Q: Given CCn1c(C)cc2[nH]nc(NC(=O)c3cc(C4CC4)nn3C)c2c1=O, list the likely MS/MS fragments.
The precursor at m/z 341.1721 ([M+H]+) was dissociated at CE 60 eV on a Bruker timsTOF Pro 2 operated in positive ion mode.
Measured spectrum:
    77.0392 : 11
    80.0501 : 72
    81.0456 : 27 C4H5N2+
    94.0656 : 27
    121.0766 : 12 C7H9N2+
    149.0712 : 100 C8H9N2O+
    150.0695 : 15
    164.0713 : 13
